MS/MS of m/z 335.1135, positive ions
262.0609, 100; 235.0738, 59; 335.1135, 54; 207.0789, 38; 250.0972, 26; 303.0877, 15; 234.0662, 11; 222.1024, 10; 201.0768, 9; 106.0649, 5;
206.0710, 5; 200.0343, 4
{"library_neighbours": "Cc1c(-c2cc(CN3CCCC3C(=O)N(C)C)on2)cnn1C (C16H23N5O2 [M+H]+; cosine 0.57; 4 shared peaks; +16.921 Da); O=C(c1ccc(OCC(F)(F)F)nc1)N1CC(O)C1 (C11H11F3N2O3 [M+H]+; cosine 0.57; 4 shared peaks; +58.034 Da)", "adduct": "[M+H]+", "formula": "C18H14N4O3", "smiles": "COC(=O)c1ccc(Oc2nc3ccccc3n3c(C)nnc23)cc1", "instrument": "Orbitrap ID-X", "collision_energy": "NCE 45%"}
